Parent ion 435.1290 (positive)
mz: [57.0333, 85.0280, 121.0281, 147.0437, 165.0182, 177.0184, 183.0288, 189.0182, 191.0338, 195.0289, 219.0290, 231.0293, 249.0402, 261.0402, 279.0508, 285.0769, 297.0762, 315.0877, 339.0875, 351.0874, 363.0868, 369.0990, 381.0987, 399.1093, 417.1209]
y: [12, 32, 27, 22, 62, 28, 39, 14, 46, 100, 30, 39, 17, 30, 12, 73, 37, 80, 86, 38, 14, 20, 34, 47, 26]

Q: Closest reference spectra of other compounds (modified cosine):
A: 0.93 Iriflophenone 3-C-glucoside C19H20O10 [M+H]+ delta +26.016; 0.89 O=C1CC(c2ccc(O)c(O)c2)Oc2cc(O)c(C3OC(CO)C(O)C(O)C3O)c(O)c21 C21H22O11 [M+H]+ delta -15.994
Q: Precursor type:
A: [M+H]+
Q: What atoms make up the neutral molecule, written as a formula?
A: C21H22O10
Q: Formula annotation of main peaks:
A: 339.0875 C19H15O6+; 315.0877 C17H15O6+; 195.0289 C9H7O5+
Q: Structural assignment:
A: O=C1CC(c2ccc(O)cc2)Oc2cc(O)c(C3OC(CO)C(O)C(O)C3O)c(O)c21
Q: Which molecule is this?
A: Naringenin-6-C-glucoside
Q: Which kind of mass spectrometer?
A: Orbitrap ID-X
Q: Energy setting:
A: merged NCE 15/20/60
